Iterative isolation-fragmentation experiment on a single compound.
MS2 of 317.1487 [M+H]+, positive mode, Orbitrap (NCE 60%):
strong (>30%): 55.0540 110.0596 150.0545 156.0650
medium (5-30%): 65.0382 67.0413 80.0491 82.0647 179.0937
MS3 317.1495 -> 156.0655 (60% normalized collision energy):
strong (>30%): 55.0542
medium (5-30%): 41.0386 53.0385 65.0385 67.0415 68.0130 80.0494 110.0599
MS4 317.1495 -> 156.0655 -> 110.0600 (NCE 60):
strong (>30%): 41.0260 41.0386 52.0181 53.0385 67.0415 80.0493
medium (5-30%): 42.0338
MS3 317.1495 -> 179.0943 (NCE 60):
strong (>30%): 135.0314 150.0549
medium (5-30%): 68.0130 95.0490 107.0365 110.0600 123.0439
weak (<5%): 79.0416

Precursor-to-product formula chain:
C17H21N2O4+ -(C7H8NO2)-> C10H13NO2+
Formula: C17H20N2O4
Smiles: CCCc1nc(C(=O)N2CC(C)Oc3ccc(OC)cc32)co1
Name: 6-methoxy-2-methyl-4-(2-propyl-1,3-oxazole-4-carbonyl)-3,4-dihydro-2H-1,4-benzoxazine
